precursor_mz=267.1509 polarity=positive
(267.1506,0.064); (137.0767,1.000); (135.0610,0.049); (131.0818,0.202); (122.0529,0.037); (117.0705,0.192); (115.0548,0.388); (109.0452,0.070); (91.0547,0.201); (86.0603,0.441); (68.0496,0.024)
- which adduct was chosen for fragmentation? [M+H]+
- Formula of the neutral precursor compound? C14H19FN2O2
- Formula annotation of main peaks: 137.0767 C9H10F+, 135.0610 C9H8F+, 131.0818 C5H11N2O2+, 122.0529 C8H7F+, 115.0548 C9H7+, 109.0452 C7H6F+, 91.0547 C7H7+, 86.0603 C4H8NO+
- Structure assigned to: N-[1-(3-fluoro-4-methylphenyl)ethyl]-4-hydroxypyrrolidine-2-carboxamide
- Tentative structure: Cc1ccc(C(C)NC(=O)C2CC(O)CN2)cc1F
- Instrument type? Bruker timsTOF Pro 2
- Which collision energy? stepped 20/40/60 eV
- CCS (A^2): 168.8
